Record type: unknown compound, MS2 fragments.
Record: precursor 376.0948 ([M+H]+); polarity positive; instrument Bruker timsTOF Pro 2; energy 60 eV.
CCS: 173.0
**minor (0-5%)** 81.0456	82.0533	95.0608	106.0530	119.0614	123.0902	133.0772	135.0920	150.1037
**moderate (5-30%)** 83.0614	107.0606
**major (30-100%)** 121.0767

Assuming [M+H]+, subtracting the adduct gives 376.0948 - 1.0073 = 375.0875 Da for the neutral.
Candidate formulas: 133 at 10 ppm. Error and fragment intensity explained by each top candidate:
C15H14ClF4N5 +0.4 ppm, 100%
C14H15F2N3O7 -0.8 ppm, 100%
C10H11F6N7O2 -0.8 ppm, 100%
C18H10FN7O2 -1.3 ppm, 100%
C15H16F3N3O3S +2.9 ppm, 100%
Coverage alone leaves C15H16F3N3O3S and C15H14ClF4N5 tied. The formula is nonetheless C15H16F3N3O3S (+2.9 ppm, RDBE 8).
Identify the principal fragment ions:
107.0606 C6H7N2+, loss of C9H10F3NO3S
106.0530 C6H6N2+, loss of C9H11F3NO3S
83.0614 C4H7N2+, loss of C11H10F3NO3S
Assign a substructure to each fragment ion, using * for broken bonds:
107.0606 *CCn1ccnc1C*
106.0530 *CCn1ccnc1C*
Best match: N-({5H,6H,7H,8H-imidazo[1,2-a]pyridin-7-yl}methyl)-2-(trifluoromethoxy)benzene-1-sulfonamide (C15H16F3N3O3S), SMILES C(F)(F)(F)Oc1ccccc1S(=O)(=O)NCC1CCn2ccnc2C1
